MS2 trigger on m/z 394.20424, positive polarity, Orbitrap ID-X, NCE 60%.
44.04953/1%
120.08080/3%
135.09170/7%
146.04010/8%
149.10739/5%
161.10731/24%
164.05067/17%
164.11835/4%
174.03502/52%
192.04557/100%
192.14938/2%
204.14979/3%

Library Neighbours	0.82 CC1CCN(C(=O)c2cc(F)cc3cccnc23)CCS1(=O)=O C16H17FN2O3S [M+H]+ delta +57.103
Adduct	[M+H]+
Formula	C22H24FN5O
Precursor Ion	C22H25FN5O+
Fragments	174.03502 C10H5FNO+; 161.10731 C10H13N2+; 149.10739 C9H13N2+; 146.04010 C9H5FN+; 135.09170 C8H11N2+
Smiles	Cc1nc(C2CCN(C(=O)c3cc(F)cc4cccnc34)CC2)c2n1CCNC2
